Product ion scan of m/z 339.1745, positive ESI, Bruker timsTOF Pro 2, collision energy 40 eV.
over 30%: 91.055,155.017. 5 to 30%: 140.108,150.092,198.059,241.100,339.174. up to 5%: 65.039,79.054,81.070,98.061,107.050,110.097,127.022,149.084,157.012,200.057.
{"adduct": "[M+H]+", "formula": "C17H26N2O3S", "smiles": "CN(C)S(=O)(=O)c1cccc(CN2CCOC3CCCCC32)c1", "name": "N,N-dimethyl-3-[(octahydro-2H-1,4-benzoxazin-4-yl)methyl]benzene-1-sulfonamide"}
